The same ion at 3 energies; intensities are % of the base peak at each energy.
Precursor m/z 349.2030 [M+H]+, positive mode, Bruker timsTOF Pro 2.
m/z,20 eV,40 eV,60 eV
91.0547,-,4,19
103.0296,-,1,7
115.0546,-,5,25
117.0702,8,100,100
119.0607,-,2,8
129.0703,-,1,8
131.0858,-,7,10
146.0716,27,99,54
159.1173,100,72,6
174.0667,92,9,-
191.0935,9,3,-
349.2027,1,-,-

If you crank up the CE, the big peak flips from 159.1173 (C12H15+) to 117.0702 (C9H9+).
Question: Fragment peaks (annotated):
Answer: 174.0667 C9H8N3O+; 159.1173 C12H15+; 146.0716 C8H8N3+; 131.0858 C10H11+; 117.0702 C9H9+; 115.0546 C9H7+; 91.0547 C7H7+
Question: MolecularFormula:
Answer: C21H24N4O
Question: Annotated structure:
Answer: CN(CC(=O)NC1CCC(C)(C)c2ccccc21)c1ccc(C#N)cn1
